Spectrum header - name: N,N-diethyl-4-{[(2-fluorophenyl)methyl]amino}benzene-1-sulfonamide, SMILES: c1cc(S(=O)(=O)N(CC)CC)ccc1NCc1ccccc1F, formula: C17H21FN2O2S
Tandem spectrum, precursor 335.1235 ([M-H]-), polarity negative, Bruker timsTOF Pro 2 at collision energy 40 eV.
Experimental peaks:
low abundance: m/z 263.043 [C13H10FNO2S-], 194.061, 194.057
less abundant: m/z 120.046, 103.042 [C7H5N-], 75.024 [C6H3-]
abundant: m/z 215.075, 214.067, 199.080, 95.030 [C6H4F-]
Ion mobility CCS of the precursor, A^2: 181.8
